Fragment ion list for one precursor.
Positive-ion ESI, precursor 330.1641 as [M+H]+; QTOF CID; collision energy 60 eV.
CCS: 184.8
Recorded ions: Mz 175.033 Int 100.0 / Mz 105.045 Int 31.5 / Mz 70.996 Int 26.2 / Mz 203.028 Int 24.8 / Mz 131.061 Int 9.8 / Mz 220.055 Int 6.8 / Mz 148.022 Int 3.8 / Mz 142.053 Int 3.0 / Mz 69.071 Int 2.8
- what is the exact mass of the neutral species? 329.1562
- Give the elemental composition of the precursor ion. C18H24N3OS+
- Which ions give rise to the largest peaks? 220.055 C10H10N3OS+, 203.028 C10H7N2OS+, 175.033 C9H7N2S+
- Formula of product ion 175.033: C9H7N2S+
- m/z 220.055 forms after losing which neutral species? C8H14
- What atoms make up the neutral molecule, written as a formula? C18H23N3OS
- Number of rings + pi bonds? 9
- Which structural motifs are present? amide, pyridine, thiazole
- Which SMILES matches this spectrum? CC1CCC(C)(NC(=O)Cc2csc(-c3cccnc3)n2)CC1
- Molecule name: N-(1,4-dimethylcyclohexyl)-2-[2-(pyridin-3-yl)-1,3-thiazol-4-yl]acetamide
